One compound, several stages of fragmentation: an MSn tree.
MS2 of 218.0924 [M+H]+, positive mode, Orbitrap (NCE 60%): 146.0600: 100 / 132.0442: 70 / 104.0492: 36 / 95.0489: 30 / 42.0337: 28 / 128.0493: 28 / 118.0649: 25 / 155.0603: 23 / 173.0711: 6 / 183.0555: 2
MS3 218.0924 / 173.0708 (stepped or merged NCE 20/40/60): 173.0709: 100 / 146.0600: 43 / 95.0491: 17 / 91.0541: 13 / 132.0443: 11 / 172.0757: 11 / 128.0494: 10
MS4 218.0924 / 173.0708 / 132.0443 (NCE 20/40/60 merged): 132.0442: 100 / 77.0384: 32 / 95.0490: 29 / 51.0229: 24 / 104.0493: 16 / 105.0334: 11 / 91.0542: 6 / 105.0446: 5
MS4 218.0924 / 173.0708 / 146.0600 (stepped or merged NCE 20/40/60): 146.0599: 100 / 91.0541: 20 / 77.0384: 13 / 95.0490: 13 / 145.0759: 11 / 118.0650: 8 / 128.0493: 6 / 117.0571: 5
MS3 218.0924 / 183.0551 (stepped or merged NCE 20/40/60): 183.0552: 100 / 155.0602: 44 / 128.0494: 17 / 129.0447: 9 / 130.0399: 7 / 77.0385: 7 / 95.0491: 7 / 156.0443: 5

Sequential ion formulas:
C11H12N3O2+, minus CH3NO gives C10H9N2O+, minus C2H3N gives C8H6NO+
C11H12N3O2+, minus CH3NO gives C10H9N2O+, minus CHN gives C9H8NO+
C11H12N3O2+, minus H5NO gives C11H7N2O+
{"formula": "C11H11N3O2", "smiles": "c1ccccc1Nc1cn(C)nc1C(=O)O"}
